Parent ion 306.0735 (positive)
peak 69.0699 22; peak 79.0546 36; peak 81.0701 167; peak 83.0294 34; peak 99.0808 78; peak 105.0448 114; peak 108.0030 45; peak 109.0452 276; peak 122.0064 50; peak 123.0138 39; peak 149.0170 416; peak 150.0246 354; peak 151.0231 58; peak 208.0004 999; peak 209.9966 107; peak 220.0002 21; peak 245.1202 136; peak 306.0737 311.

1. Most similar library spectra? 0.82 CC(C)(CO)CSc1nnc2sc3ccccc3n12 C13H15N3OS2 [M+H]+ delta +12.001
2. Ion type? [M+H]+
3. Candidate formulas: C8H12ClF4N5O (-1.4 ppm), C14H15N3OS2 (+1.9 ppm), C11H11ClF3N5 (+2.3 ppm); 61 CHNOPSFCl formulas within 10 ppm
4. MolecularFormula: C14H15N3OS2
5. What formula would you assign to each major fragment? 208.0004 C8H6N3S2+, 99.0808 C6H11O+, 81.0701 C6H9+
6. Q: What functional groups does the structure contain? thioether, benzene ring, thiazole
7. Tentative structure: C1CC(Sc2nnc3sc4ccccc4n23)CC(C)O1
8. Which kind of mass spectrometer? Bruker timsTOF Pro 2
9. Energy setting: stepped 20/40/60 eV
10. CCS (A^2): 165.2
